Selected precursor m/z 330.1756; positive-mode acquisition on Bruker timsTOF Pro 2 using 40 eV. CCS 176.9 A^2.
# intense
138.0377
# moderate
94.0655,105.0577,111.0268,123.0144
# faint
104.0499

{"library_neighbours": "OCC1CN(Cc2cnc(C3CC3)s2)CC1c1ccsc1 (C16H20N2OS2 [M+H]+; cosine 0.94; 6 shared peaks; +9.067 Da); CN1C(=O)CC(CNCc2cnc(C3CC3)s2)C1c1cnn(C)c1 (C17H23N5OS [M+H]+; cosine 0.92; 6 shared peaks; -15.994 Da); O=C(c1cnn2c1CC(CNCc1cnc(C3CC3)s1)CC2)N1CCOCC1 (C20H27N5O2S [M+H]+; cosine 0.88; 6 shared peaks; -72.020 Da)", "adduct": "[M+H]+", "candidate_formulas": "C17H23N5S (+2.8 ppm), C16H25ClFN3O (+4.0 ppm), C11H25F2N5O2S (-4.2 ppm), C9H27N7O2S2 (+4.7 ppm), C13H29ClFN3OS (-6.3 ppm); 33 CHNOPSFCl formulas within 10 ppm", "formula": "C17H23N5S", "fragments": "138.0377 C7H8NS+; 123.0144 C6H5NS+; 94.0655 C6H8N+", "smiles": "CN(Cc1ncccn1)C1CCN(Cc2cnc(C3CC3)s2)C1", "name": "1-[(2-cyclopropyl-1,3-thiazol-5-yl)methyl]-N-methyl-N-[(pyrimidin-2-yl)methyl]pyrrolidin-3-amine"}
